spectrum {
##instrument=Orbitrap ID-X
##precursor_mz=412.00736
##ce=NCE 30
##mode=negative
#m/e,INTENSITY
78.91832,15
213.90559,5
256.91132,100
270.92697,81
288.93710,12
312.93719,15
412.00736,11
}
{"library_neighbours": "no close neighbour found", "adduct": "[M-H]-", "formula": "C16H17BrClN3O3", "precursor_ion": "C16H16BrClN3O3-", "np_class": "Alkaloids / Anthranilic acid alkaloids / Quinazoline alkaloids", "smiles": "O=C(CC1NCCCC1O)Cn1cnc2cc(Br)c(Cl)cc2c1=O", "name": "Halofuginone", "reported_from": "Hydrangea febrifuga"}
